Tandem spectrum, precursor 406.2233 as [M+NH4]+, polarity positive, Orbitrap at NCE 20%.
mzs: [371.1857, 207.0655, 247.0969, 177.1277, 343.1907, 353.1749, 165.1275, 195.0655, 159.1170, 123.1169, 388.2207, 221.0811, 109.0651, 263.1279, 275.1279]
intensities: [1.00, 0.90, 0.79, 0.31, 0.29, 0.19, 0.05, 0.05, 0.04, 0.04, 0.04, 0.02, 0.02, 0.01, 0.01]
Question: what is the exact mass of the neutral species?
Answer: 388.1886
Question: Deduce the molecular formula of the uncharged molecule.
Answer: C22H28O6
Question: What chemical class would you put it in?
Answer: Prenol lipids / Terpene lactones
Question: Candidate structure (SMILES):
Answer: COc1c(C)c2c(c(O)c1CC=C(C)CCC=C(C)CCC(=O)O)C(=O)OC2
Question: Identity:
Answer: Mycophenolic acid IV
